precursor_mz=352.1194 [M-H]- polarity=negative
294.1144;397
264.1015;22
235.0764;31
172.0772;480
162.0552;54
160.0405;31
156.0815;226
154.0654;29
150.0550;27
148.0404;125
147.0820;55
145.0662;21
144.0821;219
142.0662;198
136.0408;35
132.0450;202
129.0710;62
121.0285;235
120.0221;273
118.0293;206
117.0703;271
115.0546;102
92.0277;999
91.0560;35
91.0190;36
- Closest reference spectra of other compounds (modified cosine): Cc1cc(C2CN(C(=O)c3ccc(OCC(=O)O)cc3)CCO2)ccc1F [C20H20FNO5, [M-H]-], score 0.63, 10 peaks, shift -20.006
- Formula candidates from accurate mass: C20H19NO5 (+1.0 ppm), C12H20F5NO5 (+1.5 ppm), C12H23F4NO4S (-4.9 ppm), C12H21ClF5N3O (-7.5 ppm), C15H17F2N5O3 (-9.3 ppm); 76 CHNOPSFCl formulas within 10 ppm
- Molecular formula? C20H19NO5
- Fragment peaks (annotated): 294.1144 C18H16NO3-, 172.0772 C11H10NO-, 92.0277 C6H4O-
- Deduced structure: O=C(O)COc1ccc(C(=O)N2CCC3(C2)OCc2ccccc23)cc1
- MS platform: Bruker timsTOF Pro 2
- Energy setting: 60 eV
- CCS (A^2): 194.2
